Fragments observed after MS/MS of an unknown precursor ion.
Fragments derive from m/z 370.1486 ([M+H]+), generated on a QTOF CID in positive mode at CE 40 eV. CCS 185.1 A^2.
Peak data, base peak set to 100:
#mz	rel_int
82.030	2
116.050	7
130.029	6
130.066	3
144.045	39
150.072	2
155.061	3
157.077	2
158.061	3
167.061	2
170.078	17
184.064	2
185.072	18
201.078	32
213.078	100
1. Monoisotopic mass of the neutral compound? 369.1401
2. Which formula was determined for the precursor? C19H18F2N5O+
3. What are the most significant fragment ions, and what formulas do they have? 213.078 C11H9N4O+; 201.078 C10H9N4O+; 170.078 C9H10F2N+
4. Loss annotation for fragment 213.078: C8H9F2N
5. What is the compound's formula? C19H17F2N5O
6. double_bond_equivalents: 13
7. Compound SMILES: Cn1c(=O)c2ccccc2n2c(CNc3cccc(C(C)(F)F)c3)nnc12
